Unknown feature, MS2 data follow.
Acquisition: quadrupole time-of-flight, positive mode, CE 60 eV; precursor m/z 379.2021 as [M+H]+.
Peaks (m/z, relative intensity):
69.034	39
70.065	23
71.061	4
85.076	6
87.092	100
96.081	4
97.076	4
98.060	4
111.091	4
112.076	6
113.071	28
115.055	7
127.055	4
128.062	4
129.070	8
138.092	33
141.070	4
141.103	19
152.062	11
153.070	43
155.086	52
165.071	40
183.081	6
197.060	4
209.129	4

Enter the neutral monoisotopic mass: 378.1943
What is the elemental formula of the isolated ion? C23H27N2O3+
Label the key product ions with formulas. 165.071 C13H9+; 155.086 C12H11+; 153.070 C12H9+; 138.092 C8H12NO+; 113.071 C5H9N2O+; 87.092 C4H11N2+; 70.065 C4H8N+; 69.034 C4H5O+
Annotate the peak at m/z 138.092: C8H12NO+
Product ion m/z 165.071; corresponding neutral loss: C10H18N2O3
Which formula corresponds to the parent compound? C23H26N2O3
DBE: 12
Functional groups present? amide; benzene ring; piperazine
Tentative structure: O=C(CCOc1ccccc1-c1ccccc1)N1CCN(C(=O)C2CC2)CC1
Putative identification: 3-{[1,1'-biphenyl]-2-yloxy}-1-(4-cyclopropanecarbonylpiperazin-1-yl)propan-1-one
